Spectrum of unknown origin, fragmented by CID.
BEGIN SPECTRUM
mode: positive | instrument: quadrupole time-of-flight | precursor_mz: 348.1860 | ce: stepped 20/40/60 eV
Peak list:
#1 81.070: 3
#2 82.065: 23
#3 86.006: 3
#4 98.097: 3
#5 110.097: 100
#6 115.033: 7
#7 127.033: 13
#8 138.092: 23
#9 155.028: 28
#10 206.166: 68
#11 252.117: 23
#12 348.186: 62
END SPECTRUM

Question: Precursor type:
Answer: [M+H]+
Question: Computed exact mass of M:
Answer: 347.1780
Question: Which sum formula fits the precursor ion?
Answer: C17H26N5OS+
Question: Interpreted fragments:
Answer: 252.117 C12H18N3OS+, 206.166 C12H20N3+, 155.028 C6H7N2OS+, 110.097 C7H12N+, 82.065 C5H8N+
Question: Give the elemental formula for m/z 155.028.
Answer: C6H7N2OS+
Question: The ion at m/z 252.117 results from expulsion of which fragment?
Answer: C5H8N2
Question: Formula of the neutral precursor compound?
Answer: C17H25N5OS
Question: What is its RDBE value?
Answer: 8
Question: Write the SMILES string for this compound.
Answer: Cc1cc(C)n(CC2CCCCN2CC(=O)N(C)c2nccs2)n1
Question: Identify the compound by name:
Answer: 2-{2-[(3,5-dimethyl-1H-pyrazol-1-yl)methyl]piperidin-1-yl}-N-methyl-N-(1,3-thiazol-2-yl)acetamide
